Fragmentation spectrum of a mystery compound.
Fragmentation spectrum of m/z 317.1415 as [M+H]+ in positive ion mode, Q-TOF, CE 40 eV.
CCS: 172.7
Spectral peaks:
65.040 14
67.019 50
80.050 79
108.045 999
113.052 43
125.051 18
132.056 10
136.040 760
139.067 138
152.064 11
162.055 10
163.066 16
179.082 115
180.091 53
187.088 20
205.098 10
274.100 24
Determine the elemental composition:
C16H17FN4O2
SMILES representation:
Cc1cc(C(=O)N2CCN(c3ncccc3F)CC2)cc(O)n1
